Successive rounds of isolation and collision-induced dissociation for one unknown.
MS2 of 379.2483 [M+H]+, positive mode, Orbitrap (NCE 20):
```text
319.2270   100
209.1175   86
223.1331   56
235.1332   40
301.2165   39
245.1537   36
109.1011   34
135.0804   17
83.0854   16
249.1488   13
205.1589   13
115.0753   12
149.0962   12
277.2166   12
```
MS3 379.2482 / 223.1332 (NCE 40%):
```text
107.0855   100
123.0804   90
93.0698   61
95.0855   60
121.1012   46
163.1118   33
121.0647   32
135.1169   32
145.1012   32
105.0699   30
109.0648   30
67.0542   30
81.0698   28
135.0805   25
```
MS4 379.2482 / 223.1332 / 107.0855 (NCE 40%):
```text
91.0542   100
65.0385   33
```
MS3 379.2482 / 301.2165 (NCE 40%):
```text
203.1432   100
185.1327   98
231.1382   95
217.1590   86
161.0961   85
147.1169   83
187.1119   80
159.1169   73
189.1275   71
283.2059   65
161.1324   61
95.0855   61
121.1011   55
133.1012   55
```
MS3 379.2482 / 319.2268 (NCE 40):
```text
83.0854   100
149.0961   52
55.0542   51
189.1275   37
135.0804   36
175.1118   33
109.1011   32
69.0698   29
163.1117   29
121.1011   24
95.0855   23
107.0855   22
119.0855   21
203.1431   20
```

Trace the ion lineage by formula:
C22H35O5+, minus C9H16O2 gives C13H19O3+, minus C5H8O3 gives C8H11+
C22H35O5+, minus C2H6O3 gives C20H29O2+
C22H35O5+, minus C2H4O2 gives C20H31O3+
formula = C22H34O5
smiles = CC(=O)OC1C(=O)C(C)=C(CCC(C)CC(=O)O)C2(C)CCCC(C)(C)C12
